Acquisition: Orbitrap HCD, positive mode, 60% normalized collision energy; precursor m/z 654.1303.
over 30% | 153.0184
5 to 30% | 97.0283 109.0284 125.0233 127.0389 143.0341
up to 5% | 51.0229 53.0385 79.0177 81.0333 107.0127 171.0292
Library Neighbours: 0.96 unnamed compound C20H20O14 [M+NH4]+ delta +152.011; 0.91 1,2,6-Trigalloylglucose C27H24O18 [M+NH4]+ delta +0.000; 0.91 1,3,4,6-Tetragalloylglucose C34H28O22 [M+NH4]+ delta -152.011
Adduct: [M+NH4]+
Formula: C27H24O18
Precursor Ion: C27H28NO18+
Fragments: 153.0184 C7H5O4+; 143.0341 C6H7O4+; 127.0389 C6H7O3+; 109.0284 C6H5O2+; 97.0283 C5H5O2+
Class: Phenylpropanoids and polyketides > Tannins
Np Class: Shikimates and Phenylpropanoids > Phenolic acids (C6-C1)
Smiles: O=C(OCC1OC(OC(=O)c2cc(O)c(O)c(O)c2)C(O)C(OC(=O)c2cc(O)c(O)c(O)c2)C1O)c1cc(O)c(O)c(O)c1
Name: 1,3,6-Tris-o-(3,4,5-trihydroxybenzoyl)hexopyranose
